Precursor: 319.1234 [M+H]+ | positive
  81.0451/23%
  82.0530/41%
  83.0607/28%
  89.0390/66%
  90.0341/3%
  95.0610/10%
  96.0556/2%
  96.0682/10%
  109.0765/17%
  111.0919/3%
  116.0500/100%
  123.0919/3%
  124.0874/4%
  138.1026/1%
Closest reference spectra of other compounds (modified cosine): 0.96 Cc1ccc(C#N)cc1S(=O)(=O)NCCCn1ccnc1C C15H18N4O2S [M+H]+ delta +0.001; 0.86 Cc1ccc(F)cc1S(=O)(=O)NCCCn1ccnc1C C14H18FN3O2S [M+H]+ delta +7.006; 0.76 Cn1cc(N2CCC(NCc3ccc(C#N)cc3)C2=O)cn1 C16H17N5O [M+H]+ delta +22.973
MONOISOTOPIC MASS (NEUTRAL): 318.1150
Formulas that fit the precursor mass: C16H24Cl2O2 (+2.5 ppm), C15H18N4O2S (+3.4 ppm), C14H20ClF5 (-3.9 ppm); 57 CHNOPSFCl formulas within 10 ppm
Predicted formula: C15H18N4O2S
Which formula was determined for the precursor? C15H19N4O2S+
Write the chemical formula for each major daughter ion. 116.0500 C8H6N+, 109.0765 C6H9N2+, 96.0682 C5H8N2+, 95.0610 C5H7N2+, 89.0390 C7H5+, 83.0607 C4H7N2+, 82.0530 C4H6N2+, 81.0451 C4H5N2+
Proposed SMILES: Cc1cc(C#N)ccc1S(=O)(=O)NCCCn1ccnc1C
Instrument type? Bruker timsTOF Pro 2
CE: 60 eV
Collision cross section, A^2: 176.1
